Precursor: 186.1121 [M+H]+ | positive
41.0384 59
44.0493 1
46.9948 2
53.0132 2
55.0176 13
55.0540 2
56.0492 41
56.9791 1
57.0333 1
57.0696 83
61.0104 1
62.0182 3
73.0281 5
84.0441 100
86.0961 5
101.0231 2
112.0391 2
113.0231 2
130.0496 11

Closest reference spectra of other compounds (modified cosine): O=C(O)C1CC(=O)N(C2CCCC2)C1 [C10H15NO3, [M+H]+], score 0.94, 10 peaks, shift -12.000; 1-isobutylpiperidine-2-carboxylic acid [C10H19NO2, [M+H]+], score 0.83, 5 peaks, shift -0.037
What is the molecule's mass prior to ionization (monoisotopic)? 185.1052
Candidate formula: C9H15NO3
functional_groups: carboxylic acid; lactam
Which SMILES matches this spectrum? CC(C)CN1CC(C(=O)O)CC1=O
Instrument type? Orbitrap ID-X
Which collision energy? NCE 60%
